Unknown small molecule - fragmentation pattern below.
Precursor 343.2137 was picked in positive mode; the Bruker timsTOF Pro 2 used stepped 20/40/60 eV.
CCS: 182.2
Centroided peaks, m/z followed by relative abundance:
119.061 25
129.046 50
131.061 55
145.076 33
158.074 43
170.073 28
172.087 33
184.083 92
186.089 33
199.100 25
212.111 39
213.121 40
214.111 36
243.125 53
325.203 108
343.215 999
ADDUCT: [M+H]+
FORMULA: C19H26N4O2
SMILES: CC(O)C1CCCN(c2nc3ccccc3nc2N2CCOCC2)C1
NAME: 1-{1-[3-(morpholin-4-yl)quinoxalin-2-yl]piperidin-3-yl}ethan-1-ol
